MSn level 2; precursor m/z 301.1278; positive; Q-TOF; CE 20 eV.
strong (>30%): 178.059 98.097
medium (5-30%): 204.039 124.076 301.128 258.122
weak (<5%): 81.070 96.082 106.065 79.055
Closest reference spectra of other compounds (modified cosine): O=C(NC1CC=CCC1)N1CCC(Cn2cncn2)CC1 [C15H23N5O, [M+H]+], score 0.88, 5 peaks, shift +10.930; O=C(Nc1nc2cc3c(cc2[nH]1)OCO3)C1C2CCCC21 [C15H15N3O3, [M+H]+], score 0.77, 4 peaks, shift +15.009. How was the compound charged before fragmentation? [M+H-CH3OH]+. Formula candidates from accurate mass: C17H21FN4S (-1.1 ppm), C14H19F3N4O2 (+2.2 ppm), C11H20N6O6 (+6.9 ppm), C10H26Cl2N6O2 (-8.1 ppm); 50 CHNOPSFCl formulas within 10 ppm. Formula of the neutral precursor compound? C14H19F3N4O2. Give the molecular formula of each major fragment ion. 204.039 C7H5F3N3O+, 178.059 C6H7F3N3+, 124.076 C7H10NO+, 98.097 C6H12N+, 96.082 C6H10N+, 81.070 C6H9+. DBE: 6. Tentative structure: COC(C)(CNC(=O)NCc1nccc(C(F)(F)F)n1)C1CC1.
